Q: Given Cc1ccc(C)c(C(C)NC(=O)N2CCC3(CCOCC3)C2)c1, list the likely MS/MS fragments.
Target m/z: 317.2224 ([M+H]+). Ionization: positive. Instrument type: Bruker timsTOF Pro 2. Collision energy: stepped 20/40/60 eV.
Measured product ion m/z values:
1) 133.1017, 1000 <C10H13+>
2) 185.1291, 586 <C9H17N2O2+>
3) 317.2230, 407 <C19H29N2O2+>
4) 105.0704, 251 <C8H9+>
5) 168.1026, 202 <C9H14NO2+>
6) 131.0861, 137 <C10H11+>
7) 91.0547, 136 <C7H7+>
8) 117.0703, 92 <C9H9+>
9) 211.1450, 90 <C11H19N2O2+>
10) 115.0547, 78 <C9H7+>
11) 118.0778, 72 <C9H10+>
12) 142.1232, 69 <C8H16NO+>
13) 138.0920, 67 <C8H12NO+>
14) 79.0546, 57 <C6H7+>
15) 77.0390, 35 <C6H5+>
16) 107.0859, 32 <C8H11+>
